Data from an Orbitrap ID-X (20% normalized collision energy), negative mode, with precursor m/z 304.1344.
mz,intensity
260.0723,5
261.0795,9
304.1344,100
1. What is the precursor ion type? [M-H]-
2. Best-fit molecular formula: C20H19NO2
3. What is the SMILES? c1(NC(=O)c2ccc(OC(C)C)cc2)ccc2ccccc2c1
